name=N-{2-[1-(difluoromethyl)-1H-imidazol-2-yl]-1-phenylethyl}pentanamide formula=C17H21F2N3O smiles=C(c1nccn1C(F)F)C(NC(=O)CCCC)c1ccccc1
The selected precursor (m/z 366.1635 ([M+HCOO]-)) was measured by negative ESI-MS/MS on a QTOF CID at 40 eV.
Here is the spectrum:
productMz = np.array([81.0463, 100.0763, 131.0415, 186.1038, 186.1100, 270.1584, 270.1649, 270.1729])
intensity = np.array([0.38, 0.10, 0.14, 1.00, 0.21, 0.20, 0.10, 0.05])
annotation = ["C4H5N2-", "C5H10NO-", "C5H5F2N2-", "C11H12N3-", "", "", "", ""]
